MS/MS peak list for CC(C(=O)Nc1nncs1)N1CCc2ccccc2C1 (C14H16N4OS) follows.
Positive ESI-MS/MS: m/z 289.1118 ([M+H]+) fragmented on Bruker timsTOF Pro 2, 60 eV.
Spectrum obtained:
160.113 (100), 117.070 (97), 115.055 (75), 105.070 (47), 91.055 (44), 130.066 (43), 128.063 (23), 131.075 (21)
